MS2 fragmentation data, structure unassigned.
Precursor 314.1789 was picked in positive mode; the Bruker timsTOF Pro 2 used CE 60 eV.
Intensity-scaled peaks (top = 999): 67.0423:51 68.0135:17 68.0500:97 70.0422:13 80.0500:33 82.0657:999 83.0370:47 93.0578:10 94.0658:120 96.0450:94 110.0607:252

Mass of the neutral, [M+H]+ basis: 314.1789 - 1.0073 = 313.1716 Da
22 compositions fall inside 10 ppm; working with C16H27NO3S (+1.5 ppm; RDBE 4).
Can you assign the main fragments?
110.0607 C6H8NO+, loss of C10H20O2S
96.0450 C5H6NO+, loss of C11H22O2S
94.0658 C6H8N+, loss of C10H20O3S
82.0657 C5H8N+, loss of C11H20O3S
68.0500 C4H6N+, loss of C12H22O3S
Answer: C16H27NO3S, O=S(=O)(CCC1CC(C)CC(C)C1)Cc1c(C)noc1C
